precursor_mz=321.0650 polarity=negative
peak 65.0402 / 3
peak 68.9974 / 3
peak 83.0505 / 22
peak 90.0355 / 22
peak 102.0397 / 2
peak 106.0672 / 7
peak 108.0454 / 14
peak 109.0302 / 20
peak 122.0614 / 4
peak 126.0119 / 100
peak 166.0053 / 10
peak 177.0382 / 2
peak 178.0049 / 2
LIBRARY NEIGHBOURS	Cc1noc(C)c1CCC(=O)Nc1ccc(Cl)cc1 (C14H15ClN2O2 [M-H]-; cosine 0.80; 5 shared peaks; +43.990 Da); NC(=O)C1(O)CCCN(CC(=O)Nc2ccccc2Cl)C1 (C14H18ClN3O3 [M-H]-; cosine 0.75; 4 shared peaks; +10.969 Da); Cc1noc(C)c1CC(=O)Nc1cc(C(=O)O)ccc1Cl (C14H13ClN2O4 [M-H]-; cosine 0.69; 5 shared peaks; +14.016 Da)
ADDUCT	[M-H]-
FORMULA	C15H15ClN2O4
FRAGMENTS	166.0053 C8H5ClNO-, 126.0119 C6H5ClN-, 122.0614 C7H8NO-, 108.0454 C6H6NO-, 106.0672 C7H8N-, 90.0355 C6H4N-
SMILES	Cc1noc(C)c1CCC(=O)Nc1cc(Cl)ccc1C(=O)O
INSTRUMENT	Bruker timsTOF Pro 2
COLLISION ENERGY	60 eV
CCS	174.8
